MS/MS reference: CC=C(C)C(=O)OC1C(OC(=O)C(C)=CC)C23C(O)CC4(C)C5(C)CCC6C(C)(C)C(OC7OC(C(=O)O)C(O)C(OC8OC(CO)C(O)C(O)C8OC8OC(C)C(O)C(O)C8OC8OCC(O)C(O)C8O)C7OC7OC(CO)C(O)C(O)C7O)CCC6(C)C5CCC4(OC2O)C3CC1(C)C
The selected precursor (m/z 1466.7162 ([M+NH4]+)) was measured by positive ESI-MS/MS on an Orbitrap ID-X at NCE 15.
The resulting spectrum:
strong (>30%): 163.060 [C6H11O5+] 309.118 [C12H21O9+] 339.092 535.377
medium (5-30%): 321.082 635.429 [C40H59O6+]
